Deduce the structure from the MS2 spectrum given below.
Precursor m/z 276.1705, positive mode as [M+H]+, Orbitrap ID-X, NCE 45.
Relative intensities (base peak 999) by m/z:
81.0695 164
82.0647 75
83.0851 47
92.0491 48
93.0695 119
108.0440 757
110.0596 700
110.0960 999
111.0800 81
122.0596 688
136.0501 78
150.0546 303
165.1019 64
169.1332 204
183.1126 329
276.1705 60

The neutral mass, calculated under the [M+H]+ assumption, is 276.1705 - 1.0073 = 275.1632 Da.
Q: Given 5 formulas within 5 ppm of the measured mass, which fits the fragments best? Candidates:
C15H21N3O2 -0.6 ppm, 100%
C10H22ClN7 +2.6 ppm, 32%
C8H21N9S -3.0 ppm, 38%
C12H22FN3O3 -4.7 ppm, 58%
Best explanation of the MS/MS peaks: C15H21N3O2 (-0.6 ppm, RDBE 7).
Fragment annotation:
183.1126 C9H15N2O2+, loss of C6H7N
169.1332 C9H17N2O+, loss of C6H5NO
150.0546 C8H8NO2+, loss of C7H14N2
122.0596 C7H8NO+, loss of C8H14N2O
110.0960 C7H12N+, loss of C8H10N2O2
110.0596 C6H8NO+, loss of C9H14N2O
108.0440 C6H6NO+, loss of C9H16N2O
Explained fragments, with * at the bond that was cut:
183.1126 *OCC(=O)NC12CCCC1NCC2
169.1332 *CC(=O)NC12CCCC1NCC2
150.0546 *C(=O)COCc1ccccn1
122.0596 *COCc1ccccn1
So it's N1CCC2(NC(=O)COCc3ccccn3)CCCC12, which fits C15H21N3O2.
